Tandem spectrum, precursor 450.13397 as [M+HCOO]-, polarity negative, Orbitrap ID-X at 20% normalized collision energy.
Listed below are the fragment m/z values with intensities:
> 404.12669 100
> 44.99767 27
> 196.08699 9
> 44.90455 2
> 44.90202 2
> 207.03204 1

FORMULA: C22H20ClN5O
CLASS: Diazinanes / Piperazines
GROUPS: lactam, tertiary amine, nitrile, benzene ring, piperazine, imidazole, aryl chloride
SMILES: c1ccc(Cl)cc1N1CCN(Cc2cncn2Cc2ccc(C#N)cc2)CC1=O
